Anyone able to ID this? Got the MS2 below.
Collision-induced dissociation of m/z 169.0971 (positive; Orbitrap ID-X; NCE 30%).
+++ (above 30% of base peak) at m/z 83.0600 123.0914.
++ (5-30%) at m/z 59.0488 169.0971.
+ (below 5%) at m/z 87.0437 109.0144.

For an [M+H]+ ion, the uncharged species has mass 169.0971 - 1.0073 = 168.0898 Da.
At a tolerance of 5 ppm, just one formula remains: C8H12N2O2, with -0.3 ppm error and an RDBE of 4.
Interpretation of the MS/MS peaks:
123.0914 C7H11N2+, loss of formic acid (or H2O + CO) (CH2O2)
83.0600 C4H7N2+, loss of C4H6O2
59.0488 C3H7O+, loss of C5H6N2O
These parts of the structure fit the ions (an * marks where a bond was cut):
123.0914 *C(C)(C)n1ccc(C)n1
83.0600 *n1ccc(C)n1
Identity: 2-methyl-2-(3-methyl-1H-pyrazol-1-yl)propanoic acid, C8H12N2O2, structure CC(C)(C(=O)O)n1ccc(C)n1.
